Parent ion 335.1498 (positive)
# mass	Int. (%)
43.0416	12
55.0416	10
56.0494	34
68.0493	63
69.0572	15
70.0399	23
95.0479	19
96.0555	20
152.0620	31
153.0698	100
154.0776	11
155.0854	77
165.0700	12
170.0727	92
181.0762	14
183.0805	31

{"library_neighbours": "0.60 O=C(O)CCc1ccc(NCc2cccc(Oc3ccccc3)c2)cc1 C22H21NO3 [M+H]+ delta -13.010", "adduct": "[M+H]+", "formula": "C19H18N4O2", "fragments": "170.0727 C12H10O+; 155.0854 C12H11+; 153.0698 C12H9+", "smiles": "O=C(COc1ccc(-c2ccccc2)cc1)N1CC(n2nccn2)C1", "instrument": "Orbitrap ID-X", "collision_energy": "60% (normalized)"}
